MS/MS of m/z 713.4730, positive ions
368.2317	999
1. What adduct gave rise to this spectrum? [2M+Na]+
2. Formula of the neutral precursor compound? C20H31N3O2
3. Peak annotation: 368.2317 C20H31N3NaO2+
4. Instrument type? Bruker timsTOF Pro 2
5. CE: 40 eV
6. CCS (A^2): 269.7
